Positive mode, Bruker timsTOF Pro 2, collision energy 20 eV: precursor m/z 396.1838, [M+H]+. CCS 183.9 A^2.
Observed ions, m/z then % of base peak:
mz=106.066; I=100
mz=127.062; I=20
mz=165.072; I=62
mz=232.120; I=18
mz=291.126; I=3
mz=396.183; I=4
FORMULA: C21H22FN5O2
SMILES: O=C(Nc1ccn(CCc2ccncc2)n1)NC1CCCOc2cc(F)ccc21
NAME: 1-(8-fluoro-2,3,4,5-tetrahydro-1-benzoxepin-5-yl)-3-{1-[2-(pyridin-4-yl)ethyl]-1H-pyrazol-3-yl}urea
